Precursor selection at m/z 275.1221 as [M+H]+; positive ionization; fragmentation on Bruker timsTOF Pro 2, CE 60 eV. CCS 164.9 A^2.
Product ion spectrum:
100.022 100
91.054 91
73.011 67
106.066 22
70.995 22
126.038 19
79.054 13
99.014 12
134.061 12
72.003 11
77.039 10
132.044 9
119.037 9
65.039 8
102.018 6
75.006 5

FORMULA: C15H18N2OS
SMILES: c1cccc(N(C(=O)c2scnc2C)C(C)C)c1C
